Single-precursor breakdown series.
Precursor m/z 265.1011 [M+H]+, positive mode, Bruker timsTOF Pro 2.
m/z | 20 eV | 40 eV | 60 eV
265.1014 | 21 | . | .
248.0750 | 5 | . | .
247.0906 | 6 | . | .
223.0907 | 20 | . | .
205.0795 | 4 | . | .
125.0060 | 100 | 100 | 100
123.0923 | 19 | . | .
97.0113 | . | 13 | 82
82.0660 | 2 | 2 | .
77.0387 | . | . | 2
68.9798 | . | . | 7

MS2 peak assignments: 223.0907 C11H15N2OS+; 125.0060 C6H5OS+; 123.0923 C7H11N2+; 97.0113 C5H5S+
Neutral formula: C13H16N2O2S
Give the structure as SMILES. Cc1cscc1C(=O)N1C2CCC1CC(=O)NC2
Can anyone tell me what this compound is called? 9-(4-methylthiophene-3-carbonyl)-3,9-diazabicyclo[4.2.1]nonan-4-one
